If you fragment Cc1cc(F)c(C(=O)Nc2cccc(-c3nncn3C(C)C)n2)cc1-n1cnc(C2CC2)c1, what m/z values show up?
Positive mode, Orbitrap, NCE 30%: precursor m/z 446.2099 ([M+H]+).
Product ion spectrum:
404.1630 100 C21H19FN7O+
163.0610 13
446.2102 12 C24H25FN7O+
384.1569 9 C21H18N7O+
217.1133 7 C13H14FN2+
243.0925 6 C14H12FN2O+
386.1527 4 C21H17FN7+
